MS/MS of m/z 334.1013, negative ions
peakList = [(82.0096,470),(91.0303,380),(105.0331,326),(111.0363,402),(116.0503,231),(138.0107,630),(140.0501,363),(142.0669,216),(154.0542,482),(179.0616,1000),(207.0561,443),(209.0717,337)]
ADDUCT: [M-H]-
CANDIDATE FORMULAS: C16H15F2N3O3 (+1.3 ppm), C9H22ClN3O8 (-2.9 ppm), C14H23ClNO4P (+9.7 ppm); 70 CHNOPSFCl formulas within 10 ppm
FORMULA: C16H15F2N3O3
FRAGMENTS: 207.0561 C13H7N2O-, 138.0107 C5HFN3O-, 111.0363 C5H4FN2-
SMILES: Cn1ncc(C(=O)Nc2ccc(C3CC3C(=O)O)cc2)c1C(F)F
INSTRUMENT: Bruker timsTOF Pro 2
COLLISION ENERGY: 60 eV
CCS: 182.2
